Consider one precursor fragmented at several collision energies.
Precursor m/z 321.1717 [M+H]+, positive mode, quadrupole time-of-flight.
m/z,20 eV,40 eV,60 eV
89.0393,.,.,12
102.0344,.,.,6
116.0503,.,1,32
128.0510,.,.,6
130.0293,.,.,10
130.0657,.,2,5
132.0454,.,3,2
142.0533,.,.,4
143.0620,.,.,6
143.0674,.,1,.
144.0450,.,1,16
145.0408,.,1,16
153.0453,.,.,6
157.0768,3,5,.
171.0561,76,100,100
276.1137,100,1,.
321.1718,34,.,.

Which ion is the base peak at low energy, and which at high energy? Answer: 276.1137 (C17H14N3O+) and 171.0561 (C10H7N2O+), respectively.
Deduce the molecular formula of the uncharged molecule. C19H20N4O. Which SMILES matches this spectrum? CN(C)Cc1ccccc1NC(=O)c1ccccc1-n1cccn1.
